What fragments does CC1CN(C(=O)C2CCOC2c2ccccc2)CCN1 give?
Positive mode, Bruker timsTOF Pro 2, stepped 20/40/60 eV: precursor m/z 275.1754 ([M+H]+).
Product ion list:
mz 69.0341 intensity 3, mz 71.0615 intensity 4, mz 82.0657 intensity 3, mz 83.0613 intensity 2, mz 84.0688 intensity 4, mz 84.0813 intensity 10, mz 85.0764 intensity 2, mz 91.0549 intensity 3, mz 98.0844 intensity 5, mz 99.0921 intensity 16, mz 101.1079 intensity 12, mz 127.0871 intensity 100, mz 169.1341 intensity 14, mz 189.1392 intensity 4, mz 275.1759 intensity 12
